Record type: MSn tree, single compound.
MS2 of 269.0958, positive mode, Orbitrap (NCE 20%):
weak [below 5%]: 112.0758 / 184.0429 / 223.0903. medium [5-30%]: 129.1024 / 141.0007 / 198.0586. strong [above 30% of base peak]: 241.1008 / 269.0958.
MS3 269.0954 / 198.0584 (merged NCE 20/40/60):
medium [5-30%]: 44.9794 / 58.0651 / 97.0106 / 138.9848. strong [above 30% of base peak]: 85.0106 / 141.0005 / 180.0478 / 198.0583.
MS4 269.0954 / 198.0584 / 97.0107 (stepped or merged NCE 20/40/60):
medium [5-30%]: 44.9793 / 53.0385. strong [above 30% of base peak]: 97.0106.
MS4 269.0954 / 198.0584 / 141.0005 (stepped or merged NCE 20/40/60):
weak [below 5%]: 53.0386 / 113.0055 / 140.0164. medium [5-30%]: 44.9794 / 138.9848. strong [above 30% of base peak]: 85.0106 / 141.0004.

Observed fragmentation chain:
C12H17N2O3S+, minus C3H5NO gives C9H12NO2S+, minus C4H7NO2 gives C5H5S+
C12H17N2O3S+, minus C3H5NO gives C9H12NO2S+, minus C3H7N gives C6H5O2S+
ADDUCT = [M+H]+
FORMULA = C12H16N2O3S
SMILES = c1cc(CN2CCNC(=O)C2(C)C)c(C(=O)O)s1
